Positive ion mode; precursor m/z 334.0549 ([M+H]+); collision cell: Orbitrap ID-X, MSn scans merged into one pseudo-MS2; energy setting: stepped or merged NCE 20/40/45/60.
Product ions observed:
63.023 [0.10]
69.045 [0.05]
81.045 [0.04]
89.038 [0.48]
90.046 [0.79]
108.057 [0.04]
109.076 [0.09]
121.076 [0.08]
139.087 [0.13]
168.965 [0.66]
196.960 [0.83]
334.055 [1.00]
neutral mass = 333.0477
precursor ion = C15H17BrN3O+
formula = C15H16BrN3O
smiles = Cc1c(Br)cccc1C(=O)N1CC(Cn2ccnc2)C1
